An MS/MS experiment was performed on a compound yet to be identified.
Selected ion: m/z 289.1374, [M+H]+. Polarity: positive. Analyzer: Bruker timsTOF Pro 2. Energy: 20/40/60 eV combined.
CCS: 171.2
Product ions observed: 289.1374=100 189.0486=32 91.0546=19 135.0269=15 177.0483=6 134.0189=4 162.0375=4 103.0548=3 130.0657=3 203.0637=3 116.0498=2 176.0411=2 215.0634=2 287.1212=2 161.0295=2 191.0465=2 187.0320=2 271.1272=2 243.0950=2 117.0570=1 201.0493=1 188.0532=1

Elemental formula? C16H20N2OS
Molecular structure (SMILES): OCCC1CCN(c2ncc(-c3ccccc3)s2)CC1
Compound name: 2-[1-(5-phenyl-1,3-thiazol-2-yl)piperidin-4-yl]ethan-1-ol
